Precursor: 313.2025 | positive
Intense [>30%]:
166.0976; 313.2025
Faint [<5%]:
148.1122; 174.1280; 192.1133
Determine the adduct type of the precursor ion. [M+H]+. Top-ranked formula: C18H24N4O. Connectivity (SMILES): Cc1ccc(C)c(N2CCN(c3nc(=O)c(C)c(C)[nH]3)CC2)c1. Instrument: Orbitrap ID-X. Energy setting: 20% (normalized).
